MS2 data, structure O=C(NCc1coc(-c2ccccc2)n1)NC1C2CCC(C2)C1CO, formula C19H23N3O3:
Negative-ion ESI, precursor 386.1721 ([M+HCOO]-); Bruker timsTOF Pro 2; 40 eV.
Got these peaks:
[119.0502,6%]
[122.0978,2%]
[140.1090,4%]
[144.0466,6%]
[146.0566,3%]
[146.0618,11%]
[166.0861,2%]
[173.0717,100%]
[199.0515,10%]
Ion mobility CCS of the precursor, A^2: 201.6
